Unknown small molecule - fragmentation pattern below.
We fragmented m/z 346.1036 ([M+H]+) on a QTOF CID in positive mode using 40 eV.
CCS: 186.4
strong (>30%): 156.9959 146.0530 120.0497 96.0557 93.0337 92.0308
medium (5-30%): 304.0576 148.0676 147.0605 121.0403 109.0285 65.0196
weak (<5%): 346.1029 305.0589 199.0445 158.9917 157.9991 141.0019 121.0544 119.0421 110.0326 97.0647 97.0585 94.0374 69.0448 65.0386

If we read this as [M+H]+, the neutral should be 346.1036 - 1.0073 = 345.0963 Da.
Exam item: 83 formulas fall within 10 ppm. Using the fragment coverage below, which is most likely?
C15H21FNO3PS -0.2 ppm, 97%
C14H17F2N3O3S +1.3 ppm, 100%
C14H15ClF3N5 -1.4 ppm, 99%
C9H12F5N7O2 -2.7 ppm, 98%
C8H18F2N7O2PS +4.3 ppm, 99%
The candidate C14H17F2N3O3S wins on explained fragment intensity; error +1.3 ppm, RDBE 7.
Major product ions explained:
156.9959 C6H5O3S+, loss of C8H13F2N3
148.0676 C5H8F2N3+, loss of C9H10O3S
146.0530 C5H6F2N3+, loss of C9H12O3S
96.0557 C4H6N3+, loss of C10H12F2O3S
93.0337 C6H5O+, loss of C8H13F2N3O2S
Best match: CC(C)Oc1ccc(S(=O)(=O)Nc2cnn(CC(F)F)c2)cc1 [C14H17F2N3O3S]
